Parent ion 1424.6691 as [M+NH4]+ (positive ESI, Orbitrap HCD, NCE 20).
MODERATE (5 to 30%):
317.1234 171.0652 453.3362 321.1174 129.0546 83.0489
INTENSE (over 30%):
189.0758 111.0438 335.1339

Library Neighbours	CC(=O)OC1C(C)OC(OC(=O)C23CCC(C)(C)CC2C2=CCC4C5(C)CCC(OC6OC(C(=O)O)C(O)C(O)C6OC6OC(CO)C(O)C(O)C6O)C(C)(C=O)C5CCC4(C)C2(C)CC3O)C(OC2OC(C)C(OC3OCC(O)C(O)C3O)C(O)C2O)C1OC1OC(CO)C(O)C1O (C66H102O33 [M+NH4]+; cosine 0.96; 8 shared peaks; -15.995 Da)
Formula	C66H102O32
Precursor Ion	C66H106NO32+
Np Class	Terpenoids / Triterpenoids
Smiles	C1C2C3=CCC4C5(C)CCC(OC6OC(C(=O)O)C(O)C(O)C6OC6OC(CO)C(O)C(O)C6O)C(C)(C=O)C5CCC4(C)C3(C)CCC2(C(=O)OC2OC(C)C(OC(C)=O)C(OC3OC(CO)C(O)C3O)C2OC2OC(C)C(OC3OCC(O)C(O)C3O)C(O)C2O)CCC1(C)C
Main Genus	Gypsophila
